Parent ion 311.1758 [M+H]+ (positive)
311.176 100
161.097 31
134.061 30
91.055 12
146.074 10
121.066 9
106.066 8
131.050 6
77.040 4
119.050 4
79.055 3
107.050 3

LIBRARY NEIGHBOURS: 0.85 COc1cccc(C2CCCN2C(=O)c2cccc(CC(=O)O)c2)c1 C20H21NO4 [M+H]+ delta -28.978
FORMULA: C19H22N2O2
FRAGMENTS: 161.097 C11H13O+, 134.061 C8H8NO+, 91.055 C7H7+
DIAGNOSTIC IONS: 91.055 = benzyl/tropylium, 77.040 = phenyl
RDBE: 10
SMILES: COc1ccccc1C1CCCN1Cc1cccc(C(N)=O)c1
INSTRUMENT: Bruker timsTOF Pro 2
COLLISION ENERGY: stepped 20/40/60 eV
CCS: 170.6
